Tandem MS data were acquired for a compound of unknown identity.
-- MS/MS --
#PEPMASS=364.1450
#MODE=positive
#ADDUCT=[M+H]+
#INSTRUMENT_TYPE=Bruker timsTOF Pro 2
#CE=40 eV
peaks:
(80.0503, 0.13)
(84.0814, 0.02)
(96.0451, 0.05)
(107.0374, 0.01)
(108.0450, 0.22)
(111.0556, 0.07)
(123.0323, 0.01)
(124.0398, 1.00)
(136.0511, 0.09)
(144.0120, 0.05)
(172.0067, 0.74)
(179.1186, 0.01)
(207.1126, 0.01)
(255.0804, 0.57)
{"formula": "C16H21N5O3S", "smiles": "c1(S(=O)(=O)N2CCCCC2)cc(C(=O)Nc2ccnnc2C)n(C)c1"}
